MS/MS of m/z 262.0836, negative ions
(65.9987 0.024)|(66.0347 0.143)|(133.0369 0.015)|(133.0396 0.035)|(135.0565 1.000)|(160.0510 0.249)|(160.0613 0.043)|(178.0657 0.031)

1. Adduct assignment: [M-H]-
2. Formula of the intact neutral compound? C12H13N3O4
3. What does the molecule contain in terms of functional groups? lactone, amide, pyrimidine
4. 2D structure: O=c1cc(C(=O)NC2COC(=O)C2)nc(C2CC2)[nH]1
5. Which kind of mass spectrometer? Bruker timsTOF Pro 2
6. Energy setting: 40 eV
7. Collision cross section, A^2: 164.3
